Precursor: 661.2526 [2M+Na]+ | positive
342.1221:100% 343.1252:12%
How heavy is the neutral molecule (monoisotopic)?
319.1321
Deduce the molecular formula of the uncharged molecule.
C19H17N3O2
MS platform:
Bruker timsTOF Pro 2
Energy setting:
60 eV
CCS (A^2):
261.0
